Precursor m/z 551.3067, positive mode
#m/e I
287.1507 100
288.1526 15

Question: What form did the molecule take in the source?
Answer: [2M+Na]+
Question: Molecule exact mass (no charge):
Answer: 264.1586
Question: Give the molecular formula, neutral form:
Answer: C13H20N4O2
Question: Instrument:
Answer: Bruker timsTOF Pro 2
Question: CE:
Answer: stepped 20/40/60 eV
Question: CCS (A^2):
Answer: 231.4
